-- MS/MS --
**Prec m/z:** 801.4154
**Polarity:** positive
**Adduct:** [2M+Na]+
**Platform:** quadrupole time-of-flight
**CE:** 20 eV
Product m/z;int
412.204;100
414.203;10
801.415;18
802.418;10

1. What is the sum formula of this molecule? C21H31N3O2S
